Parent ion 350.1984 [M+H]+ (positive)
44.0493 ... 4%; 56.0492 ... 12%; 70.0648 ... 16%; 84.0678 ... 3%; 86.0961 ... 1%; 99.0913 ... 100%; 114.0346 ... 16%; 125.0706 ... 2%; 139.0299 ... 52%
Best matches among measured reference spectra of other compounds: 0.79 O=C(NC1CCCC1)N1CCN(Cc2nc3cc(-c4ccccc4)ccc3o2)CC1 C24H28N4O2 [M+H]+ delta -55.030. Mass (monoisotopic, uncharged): 349.1914. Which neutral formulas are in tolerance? C17H24FN5O2 (-0.8 ppm), C14H28ClF4N3 (+1.0 ppm), C14H25F2N5O3 (-4.1 ppm); 15 CHNOPSFCl formulas within 5 ppm. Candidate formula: C17H24FN5O2. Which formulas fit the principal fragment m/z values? 139.0299 C6H4FN2O+; 99.0913 C5H11N2+; 70.0648 C4H8N+; 56.0492 C3H6N+; 44.0493 C2H6N+. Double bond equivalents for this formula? 8. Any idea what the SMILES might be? N1(CC(=O)N2CCCCC2)CCN(C(=O)Nc2ccc(F)cn2)CC1. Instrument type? Orbitrap ID-X. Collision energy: NCE 60%.
